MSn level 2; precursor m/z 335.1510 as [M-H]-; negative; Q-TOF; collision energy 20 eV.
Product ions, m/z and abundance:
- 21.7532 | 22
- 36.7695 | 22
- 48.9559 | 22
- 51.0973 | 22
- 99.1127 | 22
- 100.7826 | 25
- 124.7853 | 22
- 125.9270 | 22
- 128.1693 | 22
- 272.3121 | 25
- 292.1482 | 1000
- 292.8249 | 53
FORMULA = C16H21FN4O3
PRECURSOR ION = C16H20FN4O3-
NEUTRAL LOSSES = CHNO (isocyanic acid) to 292.1482
GROUPS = amide; imide; tertiary amine; urea; benzene ring; piperidine; aryl fluoride
SMILES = CC(C(=O)NC(N)=O)N1CCC(C(=O)Nc2ccc(F)cc2)CC1
NAME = 1-[1-(carbamoylamino)-1-oxopropan-2-yl]-N-(4-fluorophenyl)piperidine-4-carboxamide
